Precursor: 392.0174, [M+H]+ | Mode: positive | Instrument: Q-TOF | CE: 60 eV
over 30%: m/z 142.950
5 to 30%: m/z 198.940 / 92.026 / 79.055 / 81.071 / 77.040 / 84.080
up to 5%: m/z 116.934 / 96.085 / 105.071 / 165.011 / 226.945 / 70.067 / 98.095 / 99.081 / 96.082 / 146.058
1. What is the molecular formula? C14H18BrNO5S
2. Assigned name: 3-bromo-4-{methyl[(oxan-3-yl)methyl]sulfamoyl}benzoic acid
3. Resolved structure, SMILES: CN(CC1CCCOC1)S(=O)(=O)c1ccc(C(=O)O)cc1Br
